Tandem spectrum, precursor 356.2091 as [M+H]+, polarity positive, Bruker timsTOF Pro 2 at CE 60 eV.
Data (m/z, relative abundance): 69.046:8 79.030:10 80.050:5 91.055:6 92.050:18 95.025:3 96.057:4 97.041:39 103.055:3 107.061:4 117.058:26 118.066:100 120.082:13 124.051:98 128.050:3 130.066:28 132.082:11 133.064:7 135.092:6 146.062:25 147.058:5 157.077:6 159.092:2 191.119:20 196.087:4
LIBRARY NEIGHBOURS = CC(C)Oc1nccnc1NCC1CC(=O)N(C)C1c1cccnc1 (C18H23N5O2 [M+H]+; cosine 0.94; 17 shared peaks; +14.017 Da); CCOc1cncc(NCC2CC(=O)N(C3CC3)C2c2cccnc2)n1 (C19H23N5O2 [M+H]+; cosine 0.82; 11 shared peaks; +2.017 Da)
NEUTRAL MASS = 355.2008
FORMULA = C19H25N5O2
FRAGMENTS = 130.066 C9H8N+; 124.051 C5H6N3O+; 118.066 C8H8N+; 117.058 C8H7N+; 97.041 C4H5N2O+
SMILES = C1(CNc2nccnc2OC(C)C)CC(=O)N(CC)C1c1cccnc1
